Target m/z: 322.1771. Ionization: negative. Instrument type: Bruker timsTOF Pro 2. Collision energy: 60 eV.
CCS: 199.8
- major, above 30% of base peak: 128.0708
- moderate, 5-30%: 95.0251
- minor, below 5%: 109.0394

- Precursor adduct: [M-H]-
- Formula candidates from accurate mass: C16H25N3O4 (-0.4 ppm), C9H22F5N7 (-4.0 ppm), C9H22FN9O3 (+4.4 ppm), C15H28F2NO2P (+5.6 ppm), C16H25F4NO (-8.8 ppm); 23 CHNOPSFCl formulas within 10 ppm
- Predicted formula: C16H25N3O4
- Assign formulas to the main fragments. 128.0708 C6H10NO2-; 95.0251 C4H3N2O-
- Which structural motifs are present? carboxylic acid, amide, pyrrolidine
- Putative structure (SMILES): CC1(C(=O)O)CCN(C(=O)CCCc2nc(C(C)(C)C)no2)C1
